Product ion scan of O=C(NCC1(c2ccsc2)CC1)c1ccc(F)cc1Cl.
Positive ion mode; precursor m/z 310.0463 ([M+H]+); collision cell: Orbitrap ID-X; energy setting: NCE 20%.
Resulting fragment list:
156.9850 (1000)
174.0116 (430)
137.0418 (217)
310.0463 (103)
